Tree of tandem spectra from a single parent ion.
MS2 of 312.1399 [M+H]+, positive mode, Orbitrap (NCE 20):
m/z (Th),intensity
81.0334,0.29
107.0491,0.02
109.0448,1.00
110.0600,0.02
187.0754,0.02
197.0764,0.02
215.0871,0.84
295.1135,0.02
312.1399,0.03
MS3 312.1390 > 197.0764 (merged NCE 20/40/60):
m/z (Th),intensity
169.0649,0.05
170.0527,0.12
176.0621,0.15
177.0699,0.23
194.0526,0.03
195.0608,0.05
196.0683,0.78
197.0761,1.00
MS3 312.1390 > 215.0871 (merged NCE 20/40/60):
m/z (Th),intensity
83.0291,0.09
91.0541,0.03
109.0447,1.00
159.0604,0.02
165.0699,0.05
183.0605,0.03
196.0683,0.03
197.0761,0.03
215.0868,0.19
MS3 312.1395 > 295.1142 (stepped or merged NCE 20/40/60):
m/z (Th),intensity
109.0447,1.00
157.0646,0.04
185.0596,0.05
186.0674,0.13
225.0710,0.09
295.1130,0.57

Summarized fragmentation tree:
C19H19FNO2+ -(C5H9NO2)-> C14H10F+
C19H19FNO2+ -(C5H7NO)-> C14H12FO+
C19H19FNO2+ -(H3N)-> C19H16FO2+
So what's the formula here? C19H18FNO2
Annotation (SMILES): Fc1ccc(COc2ccccc2CNCc2ccco2)cc1
Substance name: N-{2-[(4-fluorobenzyl)oxy]benzyl}-N-(2-furylmethyl)amine
